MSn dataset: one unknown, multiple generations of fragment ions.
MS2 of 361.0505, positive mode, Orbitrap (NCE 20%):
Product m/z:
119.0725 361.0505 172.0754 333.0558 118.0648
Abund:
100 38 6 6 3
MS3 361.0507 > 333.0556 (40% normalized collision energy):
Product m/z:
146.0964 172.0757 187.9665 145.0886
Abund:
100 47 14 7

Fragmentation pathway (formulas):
C18H15Cl2N2O2+ -(CO)-> C17H15Cl2N2O+
What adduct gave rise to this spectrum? [M+H]+. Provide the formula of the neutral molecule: C18H14Cl2N2O2. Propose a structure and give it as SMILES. O=C1CC(N2CCc3ccccc32)C(=O)N1c1cc(Cl)cc(Cl)c1.
